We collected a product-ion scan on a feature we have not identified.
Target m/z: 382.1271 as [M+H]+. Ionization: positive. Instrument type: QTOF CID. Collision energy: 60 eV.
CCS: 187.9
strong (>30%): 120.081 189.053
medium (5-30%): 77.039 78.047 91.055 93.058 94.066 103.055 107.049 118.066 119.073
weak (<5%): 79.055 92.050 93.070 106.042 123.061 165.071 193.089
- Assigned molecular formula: C19H18F3NO4
- Structure, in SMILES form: CC(C(=O)O)c1cccc(NC(=O)Cc2cccc(OCC(F)(F)F)c2)c1
